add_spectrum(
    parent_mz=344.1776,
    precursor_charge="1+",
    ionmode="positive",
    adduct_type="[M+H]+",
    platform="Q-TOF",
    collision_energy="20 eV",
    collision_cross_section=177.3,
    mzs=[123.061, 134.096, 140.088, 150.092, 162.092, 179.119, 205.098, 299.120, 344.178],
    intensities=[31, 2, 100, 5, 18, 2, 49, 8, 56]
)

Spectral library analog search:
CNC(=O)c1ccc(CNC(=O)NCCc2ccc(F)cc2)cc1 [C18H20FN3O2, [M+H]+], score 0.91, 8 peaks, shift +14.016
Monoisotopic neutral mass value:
343.1696
Possible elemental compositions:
C19H22FN3O2 (+2.1 ppm), C16H26ClF4N (+3.9 ppm), C17H21F4N3 (+9.2 ppm), C9H26ClN9OS (+9.8 ppm); 46 CHNOPSFCl formulas within 10 ppm
Which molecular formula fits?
C19H22FN3O2
Write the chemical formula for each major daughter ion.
299.120 C17H16FN2O2+; 205.098 C11H13N2O2+; 140.088 C8H11FN+; 123.061 C8H8F+
What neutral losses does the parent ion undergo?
C2H7N (dimethylamine or ethylamine) to 299.120
Compound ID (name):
N-ethyl-4-[({[2-(3-fluorophenyl)ethyl]carbamoyl}amino)methyl]benzamide
SMILES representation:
CCNC(=O)c1ccc(CNC(=O)NCCc2cccc(F)c2)cc1
